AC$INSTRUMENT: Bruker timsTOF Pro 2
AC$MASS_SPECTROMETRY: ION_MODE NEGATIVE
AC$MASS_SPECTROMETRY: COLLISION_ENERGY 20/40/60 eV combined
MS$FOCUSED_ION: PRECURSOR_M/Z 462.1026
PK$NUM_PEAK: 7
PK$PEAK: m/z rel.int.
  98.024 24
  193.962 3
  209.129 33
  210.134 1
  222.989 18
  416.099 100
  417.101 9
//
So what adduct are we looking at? [M+HCOO]-. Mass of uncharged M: 417.1052. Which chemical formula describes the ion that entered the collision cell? C21H25BrN3O4-. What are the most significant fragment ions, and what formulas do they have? 416.099 C20H23BrN3O2-; 222.989 C9H8BrN2-; 209.129 C11H17N2O2-; 98.024 C4H4NO2-. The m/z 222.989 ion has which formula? C9H8BrN2-. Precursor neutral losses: CH2O2 (formic acid from the adduct) to 416.099. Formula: C20H24BrN3O2. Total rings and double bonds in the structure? 10. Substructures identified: amide; lactam; benzene ring; indole; aryl bromide. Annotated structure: O=C(NCc1cc2cc(Br)ccc2[nH]1)C1CC(=O)N(C2CCCCC2)C1.
